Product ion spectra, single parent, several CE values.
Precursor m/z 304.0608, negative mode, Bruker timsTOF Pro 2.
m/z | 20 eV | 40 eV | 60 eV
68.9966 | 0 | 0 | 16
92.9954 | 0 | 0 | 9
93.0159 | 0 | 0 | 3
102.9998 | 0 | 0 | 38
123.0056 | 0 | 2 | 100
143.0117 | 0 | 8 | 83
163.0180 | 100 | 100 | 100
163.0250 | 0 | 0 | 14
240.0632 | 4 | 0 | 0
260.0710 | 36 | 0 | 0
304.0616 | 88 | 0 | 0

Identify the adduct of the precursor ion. [M-H]-. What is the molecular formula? C13H11F4NO3. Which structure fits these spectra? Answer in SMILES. O=C(O)C1CCN(C(=O)c2ccc(F)cc2C(F)(F)F)C1.
